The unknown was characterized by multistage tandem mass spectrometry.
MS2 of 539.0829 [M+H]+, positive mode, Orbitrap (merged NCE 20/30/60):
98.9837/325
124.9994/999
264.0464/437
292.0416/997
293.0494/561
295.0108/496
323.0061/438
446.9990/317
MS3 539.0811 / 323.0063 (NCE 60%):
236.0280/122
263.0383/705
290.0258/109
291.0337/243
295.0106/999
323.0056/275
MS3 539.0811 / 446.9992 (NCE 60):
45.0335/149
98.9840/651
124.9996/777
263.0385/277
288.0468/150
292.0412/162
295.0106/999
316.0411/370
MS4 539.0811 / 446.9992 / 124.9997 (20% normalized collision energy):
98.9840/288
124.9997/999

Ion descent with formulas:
C21H24N4O7PS2+, minus C4H12O2 gives C17H12N4O5PS2+, minus C15H6N4OS2 gives C2H6O4P+
1. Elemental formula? C21H23N4O7PS2
2. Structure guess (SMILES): c1c(S(=O)(=O)C(C)(C)C)c(OCCOP(=O)(O)O)cc2ncnc(Nc3ccc4scnc4c3)c12
